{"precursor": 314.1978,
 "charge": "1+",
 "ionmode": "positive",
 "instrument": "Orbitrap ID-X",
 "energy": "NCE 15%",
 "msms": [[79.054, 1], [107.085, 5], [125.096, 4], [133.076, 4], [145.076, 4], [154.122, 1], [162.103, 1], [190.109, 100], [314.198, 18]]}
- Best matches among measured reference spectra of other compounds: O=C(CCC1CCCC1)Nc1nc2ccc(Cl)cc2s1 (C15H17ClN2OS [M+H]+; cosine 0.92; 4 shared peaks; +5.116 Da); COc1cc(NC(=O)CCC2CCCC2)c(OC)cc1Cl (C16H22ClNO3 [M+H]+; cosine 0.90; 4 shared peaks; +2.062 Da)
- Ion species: [M+H]+
- neutral_monoisotopic_mass: 313.1903
- Molecular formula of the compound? C17H23N5O
- Note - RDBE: 9
- SMILES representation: Cc1ccc(-n2nnnc2CNC(=O)CCC2CCCC2)cc1
